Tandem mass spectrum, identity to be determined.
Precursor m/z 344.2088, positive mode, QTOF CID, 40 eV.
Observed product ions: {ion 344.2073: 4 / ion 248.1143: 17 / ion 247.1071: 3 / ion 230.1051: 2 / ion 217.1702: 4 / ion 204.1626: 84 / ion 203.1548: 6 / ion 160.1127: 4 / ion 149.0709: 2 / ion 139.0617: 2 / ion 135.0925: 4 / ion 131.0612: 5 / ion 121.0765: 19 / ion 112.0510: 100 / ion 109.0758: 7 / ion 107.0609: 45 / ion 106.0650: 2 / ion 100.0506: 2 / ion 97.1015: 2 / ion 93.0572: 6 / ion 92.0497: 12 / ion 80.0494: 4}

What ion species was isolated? [M+H]+
Give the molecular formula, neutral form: C18H25N5O2
Molecular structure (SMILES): Cn1cnn(CC(=O)N(Cc2ccncc2)CC2CCCCC2)c1=O
Name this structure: N-(cyclohexylmethyl)-2-(4-methyl-5-oxo-4,5-dihydro-1H-1,2,4-triazol-1-yl)-N-[(pyridin-4-yl)methyl]acetamide
